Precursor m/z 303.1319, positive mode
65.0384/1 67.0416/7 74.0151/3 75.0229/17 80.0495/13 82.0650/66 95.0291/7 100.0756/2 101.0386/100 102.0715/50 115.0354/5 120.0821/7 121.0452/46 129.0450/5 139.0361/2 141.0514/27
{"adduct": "[M+H]+", "formula": "C14H17F3N2O2", "fragments": "102.0715 C5H9FN+, 101.0386 C8H5+, 82.0650 C5H8N+", "rdbe": "6", "smiles": "CC(NC(=O)N1CC(F)CC1CO)c1ccc(F)cc1F", "name": "N-[(1R)-1-(2,4-difluorophenyl)ethyl]-4-fluoro-2-(hydroxymethyl)pyrrolidine-1-carboxamide", "instrument": "Bruker timsTOF Pro 2", "collision_energy": "60 eV", "ccs": "165.9"}
